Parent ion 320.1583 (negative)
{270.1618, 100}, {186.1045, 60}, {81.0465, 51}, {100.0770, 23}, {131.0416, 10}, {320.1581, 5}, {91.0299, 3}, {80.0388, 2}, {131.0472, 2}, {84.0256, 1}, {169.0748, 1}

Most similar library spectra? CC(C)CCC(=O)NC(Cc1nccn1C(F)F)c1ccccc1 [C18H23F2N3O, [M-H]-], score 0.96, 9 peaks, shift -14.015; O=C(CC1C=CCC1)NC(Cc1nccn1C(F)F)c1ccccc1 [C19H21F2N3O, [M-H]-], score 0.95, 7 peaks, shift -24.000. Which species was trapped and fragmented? [M-H]-. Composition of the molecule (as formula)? C17H21F2N3O. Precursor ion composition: C17H20F2N3O-. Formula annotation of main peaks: 270.1618 C16H20N3O-, 131.0416 C5H5F2N2-, 100.0770 C5H10NO-. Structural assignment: O=C(CCCC)NC(Cc1nccn1C(F)F)c1ccccc1. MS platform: Bruker timsTOF Pro 2. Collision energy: 20/40/60 eV combined. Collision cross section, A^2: 175.5.
